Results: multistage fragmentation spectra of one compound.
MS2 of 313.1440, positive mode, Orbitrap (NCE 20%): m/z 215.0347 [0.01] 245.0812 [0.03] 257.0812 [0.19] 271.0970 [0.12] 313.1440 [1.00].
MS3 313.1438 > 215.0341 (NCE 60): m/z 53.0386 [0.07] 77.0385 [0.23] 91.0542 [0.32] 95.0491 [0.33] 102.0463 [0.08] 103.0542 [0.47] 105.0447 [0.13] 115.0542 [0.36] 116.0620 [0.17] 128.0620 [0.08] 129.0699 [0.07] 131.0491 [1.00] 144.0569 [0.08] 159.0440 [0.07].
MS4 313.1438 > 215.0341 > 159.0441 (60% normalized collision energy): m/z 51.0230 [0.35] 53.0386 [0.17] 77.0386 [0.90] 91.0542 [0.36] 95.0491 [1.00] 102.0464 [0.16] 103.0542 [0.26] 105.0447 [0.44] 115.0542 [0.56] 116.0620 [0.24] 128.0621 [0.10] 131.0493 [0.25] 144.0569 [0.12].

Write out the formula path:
C19H21O4+ -(C7H14)-> C12H7O4+ -(C2O2)-> C10H7O2+
Question: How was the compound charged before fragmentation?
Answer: [M+H]+
Question: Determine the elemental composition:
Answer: C19H20O4
Question: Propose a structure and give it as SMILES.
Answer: C=CC(C)(C)c1c2c(c(O)c3ccc(=O)oc13)C=CC(C)(C)O2
Question: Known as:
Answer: nor-Dentatin
